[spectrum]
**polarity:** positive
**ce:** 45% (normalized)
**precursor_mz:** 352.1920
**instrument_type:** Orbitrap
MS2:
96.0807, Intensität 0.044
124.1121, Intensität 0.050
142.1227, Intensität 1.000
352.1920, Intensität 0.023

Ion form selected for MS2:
[M]+
Which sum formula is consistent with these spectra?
C22H26NO3+
Main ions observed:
142.1227 C8H16NO+; 124.1121 C8H14N+; 96.0807 C6H10N+
So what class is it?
Benzenoids > Benzene and substituted derivatives > Diphenylmethanes
Translate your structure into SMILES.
c1cccc(C(O)(C(=O)OC2C[N+]3(C)CCC2CC3)c2ccccc2)c1
Assigned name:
clidinium
